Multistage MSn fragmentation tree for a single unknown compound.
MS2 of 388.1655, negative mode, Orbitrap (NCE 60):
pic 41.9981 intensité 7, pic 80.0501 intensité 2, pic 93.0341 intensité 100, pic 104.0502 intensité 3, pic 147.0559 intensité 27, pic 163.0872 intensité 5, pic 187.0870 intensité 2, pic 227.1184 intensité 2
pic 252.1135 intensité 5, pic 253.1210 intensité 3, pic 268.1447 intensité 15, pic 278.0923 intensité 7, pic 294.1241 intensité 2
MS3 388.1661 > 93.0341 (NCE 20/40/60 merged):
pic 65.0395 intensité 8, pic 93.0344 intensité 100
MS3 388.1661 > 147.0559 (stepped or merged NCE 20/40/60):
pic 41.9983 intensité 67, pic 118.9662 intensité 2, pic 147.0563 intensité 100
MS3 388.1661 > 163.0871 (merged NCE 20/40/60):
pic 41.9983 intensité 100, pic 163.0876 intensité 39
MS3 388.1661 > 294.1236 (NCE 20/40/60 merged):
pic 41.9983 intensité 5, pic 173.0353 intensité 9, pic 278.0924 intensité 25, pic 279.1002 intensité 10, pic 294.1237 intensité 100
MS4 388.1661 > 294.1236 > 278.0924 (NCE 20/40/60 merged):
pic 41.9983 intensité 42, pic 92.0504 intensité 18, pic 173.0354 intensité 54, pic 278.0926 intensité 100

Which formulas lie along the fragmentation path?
C23H22N3O3- -(C17H17N3O2)-> C6H5O-
C23H22N3O3- -(C15H15NO2)-> C8H7N2O-
C23H22N3O3- -(C14H11NO2)-> C9H11N2O-
C23H22N3O3- -(C6H6O)-> C17H16N3O2- -(CH4)-> C16H12N3O2-
ADDUCT: [M-H]-
FORMULA: C23H23N3O3
SMILES: Cc1ccc(NC(=O)c2cccc(N(C)C)c2)cc1NC(=O)c1ccc(O)cc1
